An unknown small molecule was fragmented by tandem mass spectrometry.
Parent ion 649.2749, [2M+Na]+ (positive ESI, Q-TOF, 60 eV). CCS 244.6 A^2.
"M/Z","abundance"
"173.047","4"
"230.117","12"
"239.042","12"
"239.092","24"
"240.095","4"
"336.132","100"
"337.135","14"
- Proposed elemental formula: C17H19N3O3
- Structure, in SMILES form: Cc1nc(COc2ccccc2C(=O)N2CC3CCC2C3)no1
